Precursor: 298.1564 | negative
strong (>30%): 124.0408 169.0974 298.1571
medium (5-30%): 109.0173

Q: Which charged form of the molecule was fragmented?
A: [M-H]-
Q: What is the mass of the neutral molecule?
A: 299.1634
Q: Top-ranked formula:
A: C17H21N3O2
Q: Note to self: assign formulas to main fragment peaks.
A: 169.0974 C8H13N2O2-, 124.0408 C6H6NO2-
Q: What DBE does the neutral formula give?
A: 9
Q: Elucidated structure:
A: CN(C)C(=O)C1CC1C(=O)N(C)Cc1cccc2[nH]ccc12
Q: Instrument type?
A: Bruker timsTOF Pro 2
Q: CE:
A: stepped 20/40/60 eV
Q: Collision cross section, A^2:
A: 170.4
